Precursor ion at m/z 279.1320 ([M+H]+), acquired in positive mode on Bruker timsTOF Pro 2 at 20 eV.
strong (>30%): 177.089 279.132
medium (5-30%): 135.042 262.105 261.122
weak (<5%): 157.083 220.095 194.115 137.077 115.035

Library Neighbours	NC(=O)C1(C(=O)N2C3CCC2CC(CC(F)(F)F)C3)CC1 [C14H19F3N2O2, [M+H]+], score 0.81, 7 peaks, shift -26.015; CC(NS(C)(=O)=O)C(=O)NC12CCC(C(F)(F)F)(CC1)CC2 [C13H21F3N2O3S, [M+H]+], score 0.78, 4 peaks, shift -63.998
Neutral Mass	278.1242
Candidate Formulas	C12H17F3N2O2 (+1.8 ppm), C10H14N8O2 (+2.7 ppm), C9H19ClN6O2 (-3.9 ppm), C7H18ClF3N6 (+4.9 ppm), C14H18N2O4 (-7.0 ppm); 17 CHNOPSFCl formulas within 10 ppm
Formula	C12H17F3N2O2
Fragments	262.105 C12H15F3NO2+; 261.122 C12H16F3N2O+; 220.095 C10H13F3NO+; 177.089 C9H12F3+; 157.083 C9H11F2+; 135.042 C6H6F3+
Smiles	O=C(N)CC(=O)NC12CCC(C(F)(F)F)(CC1)CC2
Name	N'-[4-(trifluoromethyl)bicyclo[2.2.2]octan-1-yl]propanediamide
